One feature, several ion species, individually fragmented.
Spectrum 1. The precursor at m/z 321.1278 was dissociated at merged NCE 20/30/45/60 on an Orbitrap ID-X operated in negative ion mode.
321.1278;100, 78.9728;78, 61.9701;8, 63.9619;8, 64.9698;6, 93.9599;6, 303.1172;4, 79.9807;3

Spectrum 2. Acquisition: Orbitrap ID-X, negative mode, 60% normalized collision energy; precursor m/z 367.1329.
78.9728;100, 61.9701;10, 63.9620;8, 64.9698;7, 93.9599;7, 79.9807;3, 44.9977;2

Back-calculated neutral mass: 322.1351 from 321.1278 as [M-H]-; 322.1347 from 367.1329 as [M+HCOO]-.
Q: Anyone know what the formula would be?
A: C16H22N2O3S
Q: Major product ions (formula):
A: from the [M-H]- precursor, 303.1172 C16H19N2O2S-, 78.9728 HNO2S-, 64.9698 HO2S-, 63.9619 O2S-, 61.9701 NOS-
Q: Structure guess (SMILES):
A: NS(=O)(=O)Cc1cccc(C(=O)NC2CC23CCCCC3)c1
